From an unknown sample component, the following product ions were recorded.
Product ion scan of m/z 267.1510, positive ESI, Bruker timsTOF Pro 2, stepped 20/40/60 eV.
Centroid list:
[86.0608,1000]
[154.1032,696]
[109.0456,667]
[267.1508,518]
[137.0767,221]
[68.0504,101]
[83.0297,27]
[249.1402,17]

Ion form [M+H]+; neutral M computed as 267.1510 - 1.0073 = 266.1437.
10 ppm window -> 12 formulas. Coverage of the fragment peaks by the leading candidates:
C14H19FN2O2 +2.5 ppm, 100%
C17H18N2O +6.8 ppm, 41%
C7H16F2N8O +8.3 ppm, 76%
C9H22N4O3S +9.3 ppm, 66%
We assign C14H19FN2O2, which fits the MS/MS peaks best (+2.5 ppm; RDBE = 6).
Fragment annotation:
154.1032 C9H13FN+, loss of C5H7NO2
137.0767 C9H10F+, loss of C5H10N2O2
109.0456 C7H6F+, loss of C7H14N2O2; fluorobenzyl
86.0608 C4H8NO+, loss of C10H12FNO
68.0504 C4H6N+, loss of C10H14FNO2
Result: N-[1-(2-fluorophenyl)propan-2-yl]-4-hydroxypyrrolidine-2-carboxamide | C14H19FN2O2 | c1cccc(F)c1CC(C)NC(=O)C1CC(O)CN1
